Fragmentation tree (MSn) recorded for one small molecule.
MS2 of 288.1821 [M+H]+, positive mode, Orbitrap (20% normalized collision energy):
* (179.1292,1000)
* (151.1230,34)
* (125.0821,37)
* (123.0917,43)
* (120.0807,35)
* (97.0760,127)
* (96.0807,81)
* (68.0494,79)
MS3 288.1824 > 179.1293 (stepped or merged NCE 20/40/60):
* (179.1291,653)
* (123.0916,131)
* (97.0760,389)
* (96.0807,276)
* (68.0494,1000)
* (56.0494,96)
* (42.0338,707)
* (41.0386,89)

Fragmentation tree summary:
C15H22N5O+ -(C6H7NO)-> C9H15N4+
Formula: C15H21N5O
Smiles: C1(Oc2ncccc2C)CCN(Cc2cn(C)nn2)CC1
